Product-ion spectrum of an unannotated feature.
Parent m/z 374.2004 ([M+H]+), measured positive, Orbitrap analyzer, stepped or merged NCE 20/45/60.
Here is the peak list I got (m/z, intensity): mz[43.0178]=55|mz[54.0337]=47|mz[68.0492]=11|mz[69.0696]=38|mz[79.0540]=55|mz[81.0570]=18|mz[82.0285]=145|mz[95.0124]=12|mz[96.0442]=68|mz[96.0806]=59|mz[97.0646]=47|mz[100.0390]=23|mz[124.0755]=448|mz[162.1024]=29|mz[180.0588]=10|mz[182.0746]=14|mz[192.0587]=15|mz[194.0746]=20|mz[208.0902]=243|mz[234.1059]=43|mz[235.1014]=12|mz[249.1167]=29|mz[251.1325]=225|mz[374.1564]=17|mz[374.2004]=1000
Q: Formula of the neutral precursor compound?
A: C19H27N5OS
Q: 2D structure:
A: CSc1nc(C2CC2)cc(N2CCN(Cc3ncoc3C(C)C)CC2)n1
